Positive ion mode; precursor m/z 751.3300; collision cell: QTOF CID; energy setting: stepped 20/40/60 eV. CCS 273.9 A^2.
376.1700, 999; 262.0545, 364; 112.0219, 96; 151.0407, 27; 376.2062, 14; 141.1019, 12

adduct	[2M+H]+
formula	C19H25N3O3S
smiles	CNCC1CCN(C(=O)c2ccc(OCc3csc(C)n3)c(OC)c2)C1
